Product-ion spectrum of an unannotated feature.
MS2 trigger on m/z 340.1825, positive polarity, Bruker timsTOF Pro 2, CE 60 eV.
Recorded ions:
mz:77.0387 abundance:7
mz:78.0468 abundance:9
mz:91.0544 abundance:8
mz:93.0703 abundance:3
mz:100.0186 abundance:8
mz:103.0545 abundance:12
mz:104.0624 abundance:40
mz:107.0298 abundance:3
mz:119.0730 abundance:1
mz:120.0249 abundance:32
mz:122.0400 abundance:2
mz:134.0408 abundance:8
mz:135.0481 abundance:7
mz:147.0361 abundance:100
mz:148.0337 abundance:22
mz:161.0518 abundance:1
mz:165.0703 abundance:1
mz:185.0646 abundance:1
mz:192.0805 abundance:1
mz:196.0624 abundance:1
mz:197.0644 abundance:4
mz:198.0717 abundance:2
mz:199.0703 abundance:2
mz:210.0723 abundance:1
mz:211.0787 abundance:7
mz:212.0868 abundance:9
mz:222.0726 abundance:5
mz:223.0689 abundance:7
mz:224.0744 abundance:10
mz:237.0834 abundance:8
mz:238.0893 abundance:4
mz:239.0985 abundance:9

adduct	[M+H]+
formula	C20H22FN3O
groups	alcohol, tertiary amine, aniline nitrogen, nitrile, benzene ring, piperidine, aryl fluoride
smiles	C(Nc1ccc(F)cc1C#N)c1ccc(CN2CCC(O)CC2)cc1
